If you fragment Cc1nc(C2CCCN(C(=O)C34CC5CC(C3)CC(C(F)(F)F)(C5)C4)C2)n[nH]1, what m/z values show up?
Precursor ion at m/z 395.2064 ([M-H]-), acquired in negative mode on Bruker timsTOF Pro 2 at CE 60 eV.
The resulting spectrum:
**>30%** 95.049	136.088	148.088	246.111	395.209
**5-30%** 108.057	121.065	132.056	134.072	135.067	163.099	326.148
CCS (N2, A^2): 192.9
